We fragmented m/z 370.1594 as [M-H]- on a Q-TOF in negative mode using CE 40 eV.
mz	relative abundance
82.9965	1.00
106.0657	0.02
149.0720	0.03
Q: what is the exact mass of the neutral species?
371.1667
Which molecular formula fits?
C20H25N3O2S
Tentative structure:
CC(NC(=O)c1cccs1)C(=O)N1CCC(N(C)c2ccccc2)CC1
